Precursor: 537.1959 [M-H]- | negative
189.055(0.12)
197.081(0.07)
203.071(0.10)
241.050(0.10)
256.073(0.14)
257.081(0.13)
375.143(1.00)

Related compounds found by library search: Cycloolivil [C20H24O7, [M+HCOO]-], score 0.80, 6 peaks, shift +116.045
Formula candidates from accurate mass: C26H34O12 (-3.4 ppm), C18H35ClF4N8S2 (-3.5 ppm), C28H31ClF4N2O2 (+4.0 ppm); 228 CHNOPSFCl formulas within 5 ppm
What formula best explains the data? C26H34O12
Fragment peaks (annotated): 375.143 C20H23O7-; 257.081 C15H13O4-; 256.073 C15H12O4-
Losses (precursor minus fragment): C6H10O5 (an anhydrohexose) to 375.143
How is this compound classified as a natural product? Shikimates and Phenylpropanoids; Lignans
Enter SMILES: COc1cc2c(cc1O)C(c1ccc(OC3OC(CO)C(O)C(O)C3O)c(OC)c1)C(CO)C(O)(CO)C2
Exam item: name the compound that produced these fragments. (+)-Cycloolivil glucoside
Which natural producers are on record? Stereospermum cylindricum
Instrument: Orbitrap ID-X
Collision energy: stepped or merged NCE 20/30/60
